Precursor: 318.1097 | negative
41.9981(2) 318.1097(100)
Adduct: [M-H]-
Candidate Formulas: C15H17N3O5 (+0.5 ppm), C21H15F2N (-0.9 ppm), C10H20F3N3O3S (-2.4 ppm), C13H22NO6P (-4.7 ppm); 25 CHNOPSFCl formulas within 5 ppm
Formula: C15H17N3O5
Precursor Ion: C15H16N3O5-
Rdbe: 9
Smiles: COc1cc(OC)cc(C(=O)N2CCC3(C2)NC(=O)NC3=O)c1
Instrument: Orbitrap ID-X
Collision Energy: NCE 20
